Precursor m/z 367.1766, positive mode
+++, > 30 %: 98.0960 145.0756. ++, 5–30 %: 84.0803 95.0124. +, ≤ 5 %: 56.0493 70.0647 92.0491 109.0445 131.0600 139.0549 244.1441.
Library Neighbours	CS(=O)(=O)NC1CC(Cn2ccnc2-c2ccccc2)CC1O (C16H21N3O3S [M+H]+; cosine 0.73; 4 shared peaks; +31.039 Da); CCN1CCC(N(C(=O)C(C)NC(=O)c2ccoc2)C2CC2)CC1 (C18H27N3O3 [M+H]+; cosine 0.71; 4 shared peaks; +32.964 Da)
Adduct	[M+H]+
Formula	C20H22N4O3
Diagnostic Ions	84.0803 = tetrahydropyridinium (piperidine type)
Groups	amide, benzene ring, piperidine, furan, imidazole
Smiles	O=C(NCc1nc2ccccc2n1CC(=O)N1CCCCC1)c1ccco1
Instrument	Orbitrap ID-X
Collision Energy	60% (normalized)
